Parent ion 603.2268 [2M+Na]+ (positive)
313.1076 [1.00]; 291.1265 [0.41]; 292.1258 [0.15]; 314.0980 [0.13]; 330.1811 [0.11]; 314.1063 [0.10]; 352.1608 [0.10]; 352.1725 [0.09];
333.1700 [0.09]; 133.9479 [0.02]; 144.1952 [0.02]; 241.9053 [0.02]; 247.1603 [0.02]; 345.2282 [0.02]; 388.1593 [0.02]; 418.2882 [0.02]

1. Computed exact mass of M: 290.1179
2. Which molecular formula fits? C14H15FN4O2
3. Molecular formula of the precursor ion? C28H30F2N8NaO4+
4. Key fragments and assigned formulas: 313.1076 C14H15FN4NaO2+
5. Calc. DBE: 9
6. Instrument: Bruker timsTOF Pro 2
7. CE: 20 eV
8. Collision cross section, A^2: 238.9
